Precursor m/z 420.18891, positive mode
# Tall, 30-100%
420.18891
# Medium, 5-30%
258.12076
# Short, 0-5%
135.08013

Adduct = [M+H]+
Neutral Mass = 419.1821
Formula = C22H24F3N3O2
Fragments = 258.12076 C12H15F3N3+; 135.08013 C9H11O+
Smiles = COc1ccc(CC(=O)N2CCC3CN(c4ccc(C(F)(F)F)cn4)CC32)cc1C
Instrument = Orbitrap ID-X
Collision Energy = 20% (normalized)
